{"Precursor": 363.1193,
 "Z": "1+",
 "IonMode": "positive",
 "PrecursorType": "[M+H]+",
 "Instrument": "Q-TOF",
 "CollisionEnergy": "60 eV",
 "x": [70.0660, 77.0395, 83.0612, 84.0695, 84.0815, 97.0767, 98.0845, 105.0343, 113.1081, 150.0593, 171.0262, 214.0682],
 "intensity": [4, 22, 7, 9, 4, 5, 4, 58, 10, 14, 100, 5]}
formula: C15H20F2N2O4S
smiles: CS(=O)(=O)CCN1CCN(Cc2cccc3c2OC(F)(F)O3)CC1
